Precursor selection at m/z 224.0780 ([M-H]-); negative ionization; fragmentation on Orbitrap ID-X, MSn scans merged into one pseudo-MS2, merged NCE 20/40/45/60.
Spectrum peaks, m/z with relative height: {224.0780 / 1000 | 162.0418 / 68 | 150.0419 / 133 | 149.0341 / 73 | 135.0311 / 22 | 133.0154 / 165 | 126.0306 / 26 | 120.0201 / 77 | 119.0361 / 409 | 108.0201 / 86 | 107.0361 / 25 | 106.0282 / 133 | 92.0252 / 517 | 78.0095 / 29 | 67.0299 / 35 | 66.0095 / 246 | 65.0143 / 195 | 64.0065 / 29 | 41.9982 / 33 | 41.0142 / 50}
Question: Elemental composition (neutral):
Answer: C8H11N5O3
Question: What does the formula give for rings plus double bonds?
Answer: 6
Question: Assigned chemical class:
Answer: Imidazopyrimidines / Purines and purine derivatives
Question: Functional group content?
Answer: alcohol; imidazole; pyrimidine
Question: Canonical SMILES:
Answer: Nc1nc(=O)c2ncn(COCCO)c2[nH]1
Question: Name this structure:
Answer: acyclovir
Question: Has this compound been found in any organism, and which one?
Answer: Epicoccum nigrum
